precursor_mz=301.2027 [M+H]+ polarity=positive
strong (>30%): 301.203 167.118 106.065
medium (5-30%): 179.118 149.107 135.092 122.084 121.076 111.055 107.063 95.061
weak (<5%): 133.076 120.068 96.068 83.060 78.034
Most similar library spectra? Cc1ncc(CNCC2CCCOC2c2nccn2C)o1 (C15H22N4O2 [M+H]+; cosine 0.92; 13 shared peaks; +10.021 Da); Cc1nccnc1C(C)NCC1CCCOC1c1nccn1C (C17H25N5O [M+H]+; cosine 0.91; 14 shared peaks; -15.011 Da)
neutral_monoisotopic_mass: 300.1950
Formula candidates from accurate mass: C17H24N4O (+1.4 ppm), C17H32S2 (+2.9 ppm), C10H21FN10 (+6.5 ppm); 11 CHNOPSFCl formulas within 10 ppm
What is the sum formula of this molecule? C17H24N4O
Molecular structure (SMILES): C(NCCc1cccnc1)C1CCCOC1c1nccn1C
What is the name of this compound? {[(2R,3S)-2-(1-methyl-1H-imidazol-2-yl)oxan-3-yl]methyl}[2-(pyridin-3-yl)ethyl]amine
Which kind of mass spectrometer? Bruker timsTOF Pro 2
CE: stepped 20/40/60 eV
CCS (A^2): 168.9
